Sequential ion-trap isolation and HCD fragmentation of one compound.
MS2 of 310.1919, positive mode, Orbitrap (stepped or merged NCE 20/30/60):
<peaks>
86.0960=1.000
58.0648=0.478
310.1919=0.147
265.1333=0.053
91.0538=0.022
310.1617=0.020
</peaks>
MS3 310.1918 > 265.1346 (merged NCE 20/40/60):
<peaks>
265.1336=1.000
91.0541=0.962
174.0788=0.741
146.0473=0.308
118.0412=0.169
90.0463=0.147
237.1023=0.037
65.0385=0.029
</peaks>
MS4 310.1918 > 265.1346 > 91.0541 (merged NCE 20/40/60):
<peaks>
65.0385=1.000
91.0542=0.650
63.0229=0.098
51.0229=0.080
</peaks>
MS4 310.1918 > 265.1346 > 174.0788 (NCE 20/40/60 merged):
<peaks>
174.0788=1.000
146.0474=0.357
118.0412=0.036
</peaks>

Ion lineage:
C19H24N3O+ -(C2H7N)-> C17H17N2O+ -(C10H10N2O)-> C7H7+
C19H24N3O+ -(C2H7N)-> C17H17N2O+ -(C7H7)-> C10H10N2O+
{"adduct": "[M+H]+", "formula": "C19H23N3O", "smiles": "c1ccc2c(c1)c(OCCCN(C)C)nn2Cc1ccccc1", "name": "Benzydamine"}
